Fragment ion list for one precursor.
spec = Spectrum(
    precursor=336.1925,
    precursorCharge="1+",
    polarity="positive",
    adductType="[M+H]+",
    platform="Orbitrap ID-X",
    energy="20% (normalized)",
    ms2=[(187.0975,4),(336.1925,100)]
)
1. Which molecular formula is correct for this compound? C18H21N7
2. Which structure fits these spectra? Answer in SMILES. Cc1nc(C2CC2)cc(N2CCN(c3nccn4nccc34)CC2)n1
